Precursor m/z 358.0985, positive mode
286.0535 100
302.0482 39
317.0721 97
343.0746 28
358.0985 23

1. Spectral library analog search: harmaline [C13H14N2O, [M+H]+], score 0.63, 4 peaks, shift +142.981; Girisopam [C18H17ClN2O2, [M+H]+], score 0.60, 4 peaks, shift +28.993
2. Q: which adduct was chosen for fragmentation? [M+H]+
3. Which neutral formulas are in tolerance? C13H22ClF2N3S2 (+0.1 ppm), C9H19ClF3N3O6 (-0.6 ppm), C13H16FN5O4S (+1.5 ppm), C16H13ClFN7 (+2.0 ppm), C16H12F5N3O (+3.3 ppm); 51 CHNOPSFCl formulas within 5 ppm
4. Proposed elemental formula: C16H12F5N3O
5. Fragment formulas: 343.0746 C15H10F5N3O+
6. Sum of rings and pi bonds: 10
7. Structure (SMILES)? c1c(C)nc2c(-c3ccc(OC)c(F)c3F)c(C)nn2c1C(F)(F)F
8. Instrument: Orbitrap ID-X
9. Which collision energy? 45% (normalized)
